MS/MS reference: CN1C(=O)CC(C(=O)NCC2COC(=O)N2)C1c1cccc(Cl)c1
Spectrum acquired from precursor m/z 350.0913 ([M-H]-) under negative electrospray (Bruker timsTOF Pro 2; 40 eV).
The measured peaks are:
ProductMz  RA  label
86.025  111  C3H4NO2-
98.025  1000  C4H4NO2-
152.059  76
153.066  290  C7H9N2O2-
194.038  275  C10H9ClNO-
196.049  199
234.033  555  C12H9ClNO2-
251.059  113  C12H12ClN2O2-
